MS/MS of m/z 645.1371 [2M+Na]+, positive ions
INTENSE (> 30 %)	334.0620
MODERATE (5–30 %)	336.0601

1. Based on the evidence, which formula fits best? C16H13N3O2S
2. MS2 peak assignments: 334.0620 C16H13N3NaO2S+
3. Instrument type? Bruker timsTOF Pro 2
4. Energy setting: 20 eV
5. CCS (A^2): 232.8
